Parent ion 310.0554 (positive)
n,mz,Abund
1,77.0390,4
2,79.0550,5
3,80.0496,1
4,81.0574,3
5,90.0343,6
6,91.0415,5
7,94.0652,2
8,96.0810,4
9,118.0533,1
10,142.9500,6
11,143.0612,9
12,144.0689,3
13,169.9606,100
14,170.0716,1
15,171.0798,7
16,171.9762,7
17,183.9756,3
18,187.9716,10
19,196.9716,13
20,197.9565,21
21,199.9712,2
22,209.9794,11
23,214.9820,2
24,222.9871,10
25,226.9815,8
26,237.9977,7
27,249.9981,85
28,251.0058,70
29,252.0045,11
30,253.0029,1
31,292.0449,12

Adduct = [M+H]+
Formula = C13H16BrN3O
Smiles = Cc1ccc(Br)c(C(=O)N2CC3CCC3(N)C2)n1
Instrument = Bruker timsTOF Pro 2
Collision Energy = 40 eV
Ccs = 158.6
